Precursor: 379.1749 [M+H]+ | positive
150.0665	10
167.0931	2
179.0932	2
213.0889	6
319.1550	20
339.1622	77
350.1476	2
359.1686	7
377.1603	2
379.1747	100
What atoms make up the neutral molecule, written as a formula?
C19H21F3N4O
SMILES:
CC1(c2ccc(C(F)(F)F)cc2)CCCN1C(=O)c1[nH]nc2c1CNCC2
Instrument:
Bruker timsTOF Pro 2
CE:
20 eV
CCS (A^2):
179.6
